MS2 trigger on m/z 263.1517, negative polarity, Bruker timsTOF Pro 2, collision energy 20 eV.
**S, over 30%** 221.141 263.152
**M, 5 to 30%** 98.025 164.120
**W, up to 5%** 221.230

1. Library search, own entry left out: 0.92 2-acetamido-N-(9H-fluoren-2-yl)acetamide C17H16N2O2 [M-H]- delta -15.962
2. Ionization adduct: [M-H]-
3. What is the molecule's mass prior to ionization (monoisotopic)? 264.1586
4. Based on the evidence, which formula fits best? C13H20N4O2
5. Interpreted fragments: 221.141 C11H17N4O-; 164.120 C9H14N3-; 98.025 C4H4NO2-
6. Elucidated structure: CC(=O)NCC(=O)Nc1cc(C2CCCC2)nn1C
